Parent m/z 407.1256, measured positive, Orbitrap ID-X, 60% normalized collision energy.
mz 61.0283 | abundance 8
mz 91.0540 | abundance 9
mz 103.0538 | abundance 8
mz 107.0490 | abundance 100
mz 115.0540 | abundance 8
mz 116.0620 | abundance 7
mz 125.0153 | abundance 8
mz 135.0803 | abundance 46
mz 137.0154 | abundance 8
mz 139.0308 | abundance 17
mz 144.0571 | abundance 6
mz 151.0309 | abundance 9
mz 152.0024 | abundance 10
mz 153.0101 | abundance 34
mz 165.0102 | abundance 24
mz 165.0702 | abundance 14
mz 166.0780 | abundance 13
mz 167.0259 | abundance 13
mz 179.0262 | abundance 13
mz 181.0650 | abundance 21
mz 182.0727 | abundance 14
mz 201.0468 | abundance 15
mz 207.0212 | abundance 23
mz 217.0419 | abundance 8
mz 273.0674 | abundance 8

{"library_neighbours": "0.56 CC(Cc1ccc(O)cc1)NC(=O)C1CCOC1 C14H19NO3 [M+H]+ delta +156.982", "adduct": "[M+H-H2O]+", "formula": "C21H25ClO7", "fragments": "207.0212 C11H8ClO2+; 165.0102 C9H6ClO+; 153.0101 C8H6ClO+; 135.0803 C9H11O+; 107.0490 C7H7O+", "diagnostic_ions": "107.0490 = hydroxybenzyl", "smiles": "CCOc1ccc(Cc2cc(C3(O)OC(CO)C(O)C(O)C3O)ccc2Cl)cc1", "name": "Dapagliflozin impurity"}
